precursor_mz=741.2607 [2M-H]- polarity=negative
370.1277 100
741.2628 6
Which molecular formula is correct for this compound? C18H20F3NO4. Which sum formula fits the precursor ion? C36H39F6N2O8-. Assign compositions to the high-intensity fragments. 370.1277 C18H19F3NO4-. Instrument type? Bruker timsTOF Pro 2. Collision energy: 20 eV. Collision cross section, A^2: 257.8.
